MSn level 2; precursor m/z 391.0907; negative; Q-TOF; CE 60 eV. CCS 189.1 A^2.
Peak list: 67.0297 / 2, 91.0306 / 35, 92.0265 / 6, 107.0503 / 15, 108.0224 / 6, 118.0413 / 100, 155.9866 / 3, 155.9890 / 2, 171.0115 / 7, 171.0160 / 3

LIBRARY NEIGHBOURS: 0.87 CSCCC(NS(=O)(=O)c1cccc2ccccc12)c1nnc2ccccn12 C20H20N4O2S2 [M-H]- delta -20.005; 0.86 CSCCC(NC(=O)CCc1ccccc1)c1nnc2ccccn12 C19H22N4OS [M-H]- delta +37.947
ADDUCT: [M-H]-
CANDIDATE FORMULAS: C17H20N4O3S2 (+0.7 ppm), C11H21N8O2PS2 (+3.4 ppm), C16H15F2N6O2P (+4.5 ppm); 188 CHNOPSFCl formulas within 10 ppm
FORMULA: C17H20N4O3S2
SMILES: N(C(CCSC)c1nnc2ccccn12)S(=O)(=O)c1ccc(OC)cc1
